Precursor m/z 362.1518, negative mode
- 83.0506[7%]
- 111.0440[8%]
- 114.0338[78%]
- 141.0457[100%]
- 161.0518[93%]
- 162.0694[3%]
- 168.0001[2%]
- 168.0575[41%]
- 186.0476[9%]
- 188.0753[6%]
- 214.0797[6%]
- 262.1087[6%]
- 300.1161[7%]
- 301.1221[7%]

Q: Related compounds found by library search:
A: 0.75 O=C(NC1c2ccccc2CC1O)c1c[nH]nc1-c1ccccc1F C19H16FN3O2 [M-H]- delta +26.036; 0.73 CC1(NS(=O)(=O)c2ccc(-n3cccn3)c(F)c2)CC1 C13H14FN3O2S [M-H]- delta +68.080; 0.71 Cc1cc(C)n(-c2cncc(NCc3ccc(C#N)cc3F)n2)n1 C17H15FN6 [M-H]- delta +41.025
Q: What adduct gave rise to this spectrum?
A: [M+HCOO]-
Q: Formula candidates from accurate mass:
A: C17H20FN3O2 (-1.1 ppm), C12H21ClFN7 (+1.6 ppm), C12H20F5N3O (+3.0 ppm), C10H25FN3O5P (+6.3 ppm); 30 CHNOPSFCl formulas within 10 ppm
Q: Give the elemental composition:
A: C17H20FN3O2
Q: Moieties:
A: amide, alcohol, benzene ring, pyrazole, aryl fluoride
Q: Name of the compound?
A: N-[(1R)-1-[3-fluoro-4-(1H-pyrazol-1-yl)phenyl]ethyl]-3-hydroxy-3-methylcyclobutane-1-carboxamide
Q: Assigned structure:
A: CC(NC(=O)C1CC(C)(O)C1)c1ccc(-n2cccn2)c(F)c1
Q: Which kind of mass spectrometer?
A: Bruker timsTOF Pro 2
Q: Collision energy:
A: 60 eV
Q: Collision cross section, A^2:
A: 190.8
